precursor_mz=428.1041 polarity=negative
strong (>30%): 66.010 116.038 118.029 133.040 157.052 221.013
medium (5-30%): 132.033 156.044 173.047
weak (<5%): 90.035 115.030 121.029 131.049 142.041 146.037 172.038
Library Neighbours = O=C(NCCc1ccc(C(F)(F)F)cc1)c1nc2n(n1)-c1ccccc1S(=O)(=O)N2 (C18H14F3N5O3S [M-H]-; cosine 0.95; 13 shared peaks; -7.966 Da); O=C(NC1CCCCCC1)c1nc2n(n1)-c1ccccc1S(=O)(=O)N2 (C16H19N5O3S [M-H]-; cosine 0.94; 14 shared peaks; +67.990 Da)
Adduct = [M-H]-
Neutral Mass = 429.1107
Formula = C19H19N5O5S
Precursor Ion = C19H18N5O5S-
Smiles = COc1ccc(CCNC(=O)c2nc3n(n2)-c2ccccc2S(=O)(=O)N3)cc1OC
Instrument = Bruker timsTOF Pro 2
Collision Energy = 60 eV
Ccs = 197.4
